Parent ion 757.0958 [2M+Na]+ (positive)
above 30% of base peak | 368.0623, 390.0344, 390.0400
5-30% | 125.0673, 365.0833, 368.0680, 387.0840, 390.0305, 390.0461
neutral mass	367.0526
formula	C16H14FNO6S
instrument	Bruker timsTOF Pro 2
collision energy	20 eV
ccs	246.2
